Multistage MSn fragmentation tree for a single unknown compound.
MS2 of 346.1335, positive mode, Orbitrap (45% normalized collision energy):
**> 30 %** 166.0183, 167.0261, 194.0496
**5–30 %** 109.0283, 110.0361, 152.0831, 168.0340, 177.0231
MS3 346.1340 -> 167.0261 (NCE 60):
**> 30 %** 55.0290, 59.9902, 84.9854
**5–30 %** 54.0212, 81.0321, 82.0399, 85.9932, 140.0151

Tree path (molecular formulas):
C16H20N5O2S+ -(C11H15O2)-> C5H5N5S+
Question: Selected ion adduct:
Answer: [M+H]+
Question: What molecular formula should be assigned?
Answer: C16H19N5O2S
Question: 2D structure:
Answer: CCCOc1ccc(OCCSc2nc3ncnc(N)c3[nH]2)cc1
Question: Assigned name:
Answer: 8-{[2-(4-propoxyphenoxy)ethyl]sulfanyl}-9H-purin-6-amine
